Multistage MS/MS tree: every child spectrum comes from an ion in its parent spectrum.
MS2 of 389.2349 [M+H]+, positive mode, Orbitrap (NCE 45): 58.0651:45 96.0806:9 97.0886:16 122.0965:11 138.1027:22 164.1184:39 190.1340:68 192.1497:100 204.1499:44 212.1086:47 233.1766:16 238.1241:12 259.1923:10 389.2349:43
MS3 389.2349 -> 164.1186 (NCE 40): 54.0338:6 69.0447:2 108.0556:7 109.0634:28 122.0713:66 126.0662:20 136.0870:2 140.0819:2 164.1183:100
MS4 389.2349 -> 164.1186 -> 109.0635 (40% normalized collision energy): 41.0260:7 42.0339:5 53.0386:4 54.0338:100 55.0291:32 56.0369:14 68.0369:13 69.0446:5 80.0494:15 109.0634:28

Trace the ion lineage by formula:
C21H30FN4O2+ -(C12H16FNO2)-> C9H14N3+ -(C4H7)-> C5H7N3+
Formula	C21H29FN4O2
Smiles	OC(COc1ccccc1F)CN1CCCC(c2nnc3n2CCCCC3)C1
